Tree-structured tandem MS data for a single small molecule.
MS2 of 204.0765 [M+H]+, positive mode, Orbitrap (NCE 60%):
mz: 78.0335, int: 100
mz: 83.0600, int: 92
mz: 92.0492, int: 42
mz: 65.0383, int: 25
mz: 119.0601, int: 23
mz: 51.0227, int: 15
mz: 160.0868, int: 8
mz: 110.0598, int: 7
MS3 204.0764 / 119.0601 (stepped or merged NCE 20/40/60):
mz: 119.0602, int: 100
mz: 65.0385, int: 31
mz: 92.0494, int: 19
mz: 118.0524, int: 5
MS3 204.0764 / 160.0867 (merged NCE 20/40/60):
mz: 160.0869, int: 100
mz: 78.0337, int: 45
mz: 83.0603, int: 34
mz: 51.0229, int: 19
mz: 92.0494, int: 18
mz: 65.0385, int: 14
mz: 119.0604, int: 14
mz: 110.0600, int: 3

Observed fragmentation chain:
C10H10N3O2+, minus CO2 gives C9H10N3+
Question: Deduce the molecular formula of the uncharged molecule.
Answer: C10H9N3O2
Question: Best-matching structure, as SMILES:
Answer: Cc1nccn1-c1ccnc(C(=O)O)c1
